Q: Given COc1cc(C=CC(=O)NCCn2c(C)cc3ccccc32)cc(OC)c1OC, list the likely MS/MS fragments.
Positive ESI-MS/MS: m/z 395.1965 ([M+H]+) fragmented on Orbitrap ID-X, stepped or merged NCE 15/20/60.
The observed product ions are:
peaks = {147.044: 6, 162.068: 7, 163.039: 7, 175.039: 5, 178.063: 8, 190.063: 18, 191.034: 5, 193.086: 10, 206.058: 5, 221.081: 100, 264.124: 9, 395.197: 4}
